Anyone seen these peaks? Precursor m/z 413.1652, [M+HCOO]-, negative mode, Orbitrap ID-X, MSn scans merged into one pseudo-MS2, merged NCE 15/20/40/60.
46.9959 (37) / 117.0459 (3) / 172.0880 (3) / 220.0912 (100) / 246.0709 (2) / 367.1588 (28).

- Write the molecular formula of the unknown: C20H24N4OS
- Label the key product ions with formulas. 367.1588 C20H23N4OS-, 220.0912 C11H14N3S-, 46.9959 CH3S-
- Propose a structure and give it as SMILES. CSCCC(NC(=O)NCCc1ccccc1)c1nc2ccccc2[nH]1
